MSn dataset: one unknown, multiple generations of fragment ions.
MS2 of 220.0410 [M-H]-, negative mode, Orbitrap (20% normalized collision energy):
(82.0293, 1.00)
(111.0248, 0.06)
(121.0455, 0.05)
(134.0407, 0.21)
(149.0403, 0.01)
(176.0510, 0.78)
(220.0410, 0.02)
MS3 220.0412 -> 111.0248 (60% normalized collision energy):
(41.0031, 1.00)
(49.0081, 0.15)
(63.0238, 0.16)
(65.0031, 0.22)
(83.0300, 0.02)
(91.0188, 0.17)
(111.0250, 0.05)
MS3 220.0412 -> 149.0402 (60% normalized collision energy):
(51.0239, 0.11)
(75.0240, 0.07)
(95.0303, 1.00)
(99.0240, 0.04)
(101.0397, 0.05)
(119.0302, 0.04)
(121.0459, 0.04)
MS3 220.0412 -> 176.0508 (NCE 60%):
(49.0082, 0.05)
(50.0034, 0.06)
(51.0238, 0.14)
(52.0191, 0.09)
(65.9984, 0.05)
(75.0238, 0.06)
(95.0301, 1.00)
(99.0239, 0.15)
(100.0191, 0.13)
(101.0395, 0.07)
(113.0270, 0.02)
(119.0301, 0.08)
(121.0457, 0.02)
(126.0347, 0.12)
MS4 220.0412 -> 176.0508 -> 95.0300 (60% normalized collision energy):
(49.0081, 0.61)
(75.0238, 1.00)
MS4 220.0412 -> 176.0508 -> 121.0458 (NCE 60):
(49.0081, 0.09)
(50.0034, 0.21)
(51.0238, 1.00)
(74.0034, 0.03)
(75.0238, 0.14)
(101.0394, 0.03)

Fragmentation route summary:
C11H7FNO3- -(CO2)-> C10H7FNO- -(C4H3NO)-> C6H4F-
C11H7FNO3- -(CO2)-> C10H7FNO- -(C2HNO)-> C8H6F-
Formula: C11H8FNO3
Elucidated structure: Cc1onc(-c2ccc(F)cc2)c1C(=O)O
